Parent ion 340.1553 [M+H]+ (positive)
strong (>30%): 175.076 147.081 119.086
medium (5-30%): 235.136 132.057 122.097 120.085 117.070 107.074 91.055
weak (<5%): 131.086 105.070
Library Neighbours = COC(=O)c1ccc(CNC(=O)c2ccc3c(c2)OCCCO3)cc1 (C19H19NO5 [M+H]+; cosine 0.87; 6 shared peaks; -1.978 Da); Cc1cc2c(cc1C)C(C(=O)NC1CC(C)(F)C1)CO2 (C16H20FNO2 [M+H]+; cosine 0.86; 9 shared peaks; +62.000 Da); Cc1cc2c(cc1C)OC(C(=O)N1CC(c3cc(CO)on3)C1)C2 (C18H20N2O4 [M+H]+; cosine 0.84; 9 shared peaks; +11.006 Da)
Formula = C20H21NO4
Fragments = 175.076 C11H11O2+, 147.081 C10H11O+, 132.057 C9H8O+, 122.097 C8H12N+, 119.086 C9H11+, 117.070 C9H9+, 107.074 C7H9N+, 91.055 C7H7+
Diagnostic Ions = 91.055 = benzyl/tropylium
Name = 5-(5,6-dimethyl-2,3-dihydro-1-benzofuran-3-amido)-2,4-dimethylbenzoic acid
Smiles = Cc1cc2c(cc1C)C(C(=O)Nc1cc(C(=O)O)c(C)cc1C)CO2
Instrument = Bruker timsTOF Pro 2
Collision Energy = 40 eV
Ccs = 187.3
